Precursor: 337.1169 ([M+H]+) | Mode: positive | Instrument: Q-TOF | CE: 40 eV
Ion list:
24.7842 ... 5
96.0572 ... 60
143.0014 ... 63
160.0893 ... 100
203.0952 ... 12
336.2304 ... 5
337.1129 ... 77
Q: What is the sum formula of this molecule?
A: C14H17ClN6O2
Q: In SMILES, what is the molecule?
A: Cn1ncc(Cl)c1C(=O)NC1CCOCC1Nc1ccncn1
